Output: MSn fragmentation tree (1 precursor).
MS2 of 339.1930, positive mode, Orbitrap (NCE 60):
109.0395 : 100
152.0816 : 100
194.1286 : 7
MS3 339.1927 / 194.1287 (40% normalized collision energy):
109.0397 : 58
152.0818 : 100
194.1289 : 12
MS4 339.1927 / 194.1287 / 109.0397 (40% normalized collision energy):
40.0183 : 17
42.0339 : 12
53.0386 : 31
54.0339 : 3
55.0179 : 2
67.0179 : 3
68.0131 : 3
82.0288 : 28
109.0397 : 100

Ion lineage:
C18H23N6O+, minus C8H7N3 gives C10H16N3O+, minus C5H11N gives C5H5N2O+
Ion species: [M+H]+
Identify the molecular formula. C18H22N6O
What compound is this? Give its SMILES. Cc1c(C(=O)NCCn2cc(-c3ccccc3)nn2)cnn1C(C)C
